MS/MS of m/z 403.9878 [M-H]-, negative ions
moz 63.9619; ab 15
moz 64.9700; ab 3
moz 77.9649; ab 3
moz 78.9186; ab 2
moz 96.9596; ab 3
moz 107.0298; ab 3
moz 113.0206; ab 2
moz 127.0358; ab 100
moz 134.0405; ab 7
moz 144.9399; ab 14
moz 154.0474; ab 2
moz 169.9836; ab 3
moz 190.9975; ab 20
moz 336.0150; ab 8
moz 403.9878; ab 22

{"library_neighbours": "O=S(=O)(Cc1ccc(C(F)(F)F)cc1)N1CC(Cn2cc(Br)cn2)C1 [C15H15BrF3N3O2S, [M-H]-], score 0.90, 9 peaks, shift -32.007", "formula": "C14H14BrF2N3O2S", "fragments": "144.9399 C3H2BrN2-; 127.0358 C7H5F2-; 63.9619 O2S-", "smiles": "O=S(=O)(Cc1cc(F)ccc1F)N1CC(Cn2cc(Br)cn2)C1", "instrument": "Orbitrap ID-X", "collision_energy": "stepped or merged NCE 20/30/60"}
